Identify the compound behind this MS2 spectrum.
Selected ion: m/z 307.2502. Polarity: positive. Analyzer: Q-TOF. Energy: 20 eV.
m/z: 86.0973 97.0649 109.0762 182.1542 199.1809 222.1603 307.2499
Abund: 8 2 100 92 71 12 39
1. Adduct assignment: [M+H]+
2. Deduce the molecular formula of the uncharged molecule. C17H30N4O
3. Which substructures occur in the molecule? secondary amine; tertiary amine; piperidine; pyrazole
4. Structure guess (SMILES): Cc1n[nH]c(C)c1CNCC1(N2CCCCC2)CCOCC1
